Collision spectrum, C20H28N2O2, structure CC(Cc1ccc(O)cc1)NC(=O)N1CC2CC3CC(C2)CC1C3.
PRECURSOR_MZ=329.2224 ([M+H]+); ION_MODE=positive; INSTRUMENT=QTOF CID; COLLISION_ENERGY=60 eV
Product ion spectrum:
S (above 30% of base peak): m/z 93.070; 107.049
M (5-30%): m/z 67.054; 77.039; 79.054; 81.070; 91.054; 107.086; 135.117; 150.128; 152.143
W (below 5%): m/z 135.081
Collision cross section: 180.5
